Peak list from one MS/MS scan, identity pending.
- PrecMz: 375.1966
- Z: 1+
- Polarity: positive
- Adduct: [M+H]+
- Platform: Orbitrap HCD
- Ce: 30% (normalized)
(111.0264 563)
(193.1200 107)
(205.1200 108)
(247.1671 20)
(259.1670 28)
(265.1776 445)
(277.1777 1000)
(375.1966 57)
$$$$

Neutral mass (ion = [M+H]+): 375.1966 - 1.0073 = 374.1893 Da.
At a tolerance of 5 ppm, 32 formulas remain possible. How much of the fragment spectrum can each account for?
C20H29F3OS +0.5 ppm, 100%
C18H26N6OS +1.2 ppm, 100%
C15H27FN6O2S -1.9 ppm, 99%
C17H30F4O2S -2.5 ppm, 74%
C17H27F5O3 +3.4 ppm, 74%
Peak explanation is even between C18H26N6OS and C20H29F3OS. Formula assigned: C18H26N6OS (+1.2 ppm, RDBE 9).
Formulas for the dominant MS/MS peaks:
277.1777 C13H21N6O+, loss of C5H6S
265.1776 C12H21N6O+, loss of C6H6S
205.1200 C9H13N6+, loss of C9H14OS
193.1200 C8H13N6+, loss of C10H14OS
111.0264 C6H7S+, loss of C12H20N6O
Substructures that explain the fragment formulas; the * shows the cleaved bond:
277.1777 *CNc1nc(NC(CC)CO)nc2c1ncn2CCC
265.1776 *Nc1nc(NC(CC)CO)nc2c1ncn2CCC
205.1200 *CNc1nc(N*)nc2c1ncn2CCC
193.1200 *Nc1nc(N*)c2ncn(CCC)c2n1
Matched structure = GV-58, C18H26N6OS, CCCn1cnc2c(NCc3ccc(C)s3)nc(NC(CC)CO)nc21
A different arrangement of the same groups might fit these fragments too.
